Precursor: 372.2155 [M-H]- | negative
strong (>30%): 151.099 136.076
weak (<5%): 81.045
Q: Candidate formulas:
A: C18H27N7O2 (+0.4 ppm), C15H28FN7O3 (-2.7 ppm), C20H33F2NOS (-6.2 ppm), C17H34ClF2NO3 (+8.7 ppm), C19H32FNO5 (-9.8 ppm); 39 CHNOPSFCl formulas within 10 ppm
Q: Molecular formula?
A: C18H27N7O2
Q: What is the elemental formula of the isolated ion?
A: C18H26N7O2-
Q: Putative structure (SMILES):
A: Cc1cc(NC(=O)NC2CCOC2c2cnn(C(C)C)c2)c(N(C)C)nn1
Q: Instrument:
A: Bruker timsTOF Pro 2
Q: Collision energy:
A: 60 eV
Q: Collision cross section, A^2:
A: 193.1
